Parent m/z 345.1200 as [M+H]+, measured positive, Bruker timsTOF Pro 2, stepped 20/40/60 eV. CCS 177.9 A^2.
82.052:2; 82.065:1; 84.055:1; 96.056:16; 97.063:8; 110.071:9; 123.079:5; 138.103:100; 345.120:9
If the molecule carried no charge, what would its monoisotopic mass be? 344.1119. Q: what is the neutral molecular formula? C14H18F2N4O2S. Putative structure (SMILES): Cc1nnc(C(NS(=O)(=O)c2cc(C)c(F)cc2F)C(C)C)[nH]1.
